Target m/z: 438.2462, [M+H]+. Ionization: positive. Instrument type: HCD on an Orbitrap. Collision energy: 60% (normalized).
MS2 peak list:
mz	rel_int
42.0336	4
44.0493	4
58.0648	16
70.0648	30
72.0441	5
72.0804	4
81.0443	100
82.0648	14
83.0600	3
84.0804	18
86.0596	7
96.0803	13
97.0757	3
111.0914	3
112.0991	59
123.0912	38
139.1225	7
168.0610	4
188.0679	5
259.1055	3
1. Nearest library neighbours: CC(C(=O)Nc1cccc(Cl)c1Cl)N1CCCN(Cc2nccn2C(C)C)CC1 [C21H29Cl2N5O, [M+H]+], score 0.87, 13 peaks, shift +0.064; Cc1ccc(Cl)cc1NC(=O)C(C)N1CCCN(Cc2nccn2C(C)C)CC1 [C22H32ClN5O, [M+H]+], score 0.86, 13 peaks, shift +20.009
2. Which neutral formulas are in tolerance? C19H37ClFN5OS (-0.5 ppm), C14H34F3N7O3S (-1.5 ppm), C19H39N3O4S2 (+1.7 ppm), C22H30F3N5O (-3.0 ppm), C19H34ClF2N5O2 (+4.6 ppm); 34 CHNOPSFCl formulas within 5 ppm
3. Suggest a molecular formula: C22H30F3N5O
4. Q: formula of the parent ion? C22H31F3N5O+
5. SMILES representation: CC(C(=O)Nc1ccccc1C(F)(F)F)N1CCCN(Cc2nccn2C(C)C)CC1
